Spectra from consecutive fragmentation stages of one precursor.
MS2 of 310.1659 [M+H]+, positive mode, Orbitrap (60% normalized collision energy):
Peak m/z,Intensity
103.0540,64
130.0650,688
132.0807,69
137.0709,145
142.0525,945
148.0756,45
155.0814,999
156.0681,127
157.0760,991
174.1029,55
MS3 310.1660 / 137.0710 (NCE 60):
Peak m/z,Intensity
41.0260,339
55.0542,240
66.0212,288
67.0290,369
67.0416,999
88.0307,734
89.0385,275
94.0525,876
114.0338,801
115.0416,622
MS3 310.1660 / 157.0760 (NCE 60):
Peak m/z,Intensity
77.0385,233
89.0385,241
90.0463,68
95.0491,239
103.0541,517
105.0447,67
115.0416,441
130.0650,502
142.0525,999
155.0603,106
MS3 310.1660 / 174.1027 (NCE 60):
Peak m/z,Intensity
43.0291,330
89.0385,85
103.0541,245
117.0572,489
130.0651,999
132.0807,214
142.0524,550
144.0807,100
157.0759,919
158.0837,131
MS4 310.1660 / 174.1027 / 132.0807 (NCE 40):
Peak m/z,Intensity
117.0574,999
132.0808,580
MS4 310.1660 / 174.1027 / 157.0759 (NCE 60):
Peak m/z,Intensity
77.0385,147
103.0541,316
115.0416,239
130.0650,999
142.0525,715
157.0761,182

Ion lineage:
C17H20N5O+, minus C10H11N3 gives C7H9N2O+
C17H20N5O+, minus C7H11N3O gives C10H9N2+
C17H20N5O+, minus C7H8N2O gives C10H12N3+, minus CH2N2 gives C9H10N+
C17H20N5O+, minus C7H8N2O gives C10H12N3+, minus H3N gives C10H9N2+
Which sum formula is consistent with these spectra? C17H19N5O. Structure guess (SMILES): Cc1[nH]c2ccccc2c1C=NNC(=O)c1cc(C(C)C)[nH]n1. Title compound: 3-isopropyl-N'-[(2-methyl-1H-indol-3-yl)methylene]-1H-pyrazole-5-carbohydrazide.
